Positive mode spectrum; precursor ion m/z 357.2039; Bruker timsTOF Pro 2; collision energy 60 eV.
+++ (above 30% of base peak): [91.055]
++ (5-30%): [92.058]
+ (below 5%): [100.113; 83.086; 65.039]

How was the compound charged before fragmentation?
[M+H]+
Formulas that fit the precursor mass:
C18H24N6O2 (+1.5 ppm), C18H32N2OS2 (+2.9 ppm), C12H26F2N6O4 (-4.9 ppm); 49 CHNOPSFCl formulas within 10 ppm
Molecular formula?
C18H24N6O2
Characteristic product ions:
91.055 = benzyl/tropylium
Assigned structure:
O=C(CNC(=O)Nc1cn(Cc2ccccc2)nn1)NC1CCCCC1
